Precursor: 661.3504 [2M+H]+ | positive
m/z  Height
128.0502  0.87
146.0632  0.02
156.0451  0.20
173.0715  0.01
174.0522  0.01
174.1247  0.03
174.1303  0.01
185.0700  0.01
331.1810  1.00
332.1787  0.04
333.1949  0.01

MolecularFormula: C22H22N2O. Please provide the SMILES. O=C(c1nccc2ccccc12)N1CCC(Cc2ccccc2)CC1. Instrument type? Bruker timsTOF Pro 2. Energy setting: 60 eV. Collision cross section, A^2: 263.6.
